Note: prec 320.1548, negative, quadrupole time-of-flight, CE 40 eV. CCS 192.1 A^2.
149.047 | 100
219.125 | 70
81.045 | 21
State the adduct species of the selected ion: [M-H]-. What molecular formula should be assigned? C15H23N5OS. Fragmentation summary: 81.045 C4H5N2-. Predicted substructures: amide; pyrazole. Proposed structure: CCC(CC)n1nc(C(=O)Nc2nnc(C(C)C)s2)cc1C.
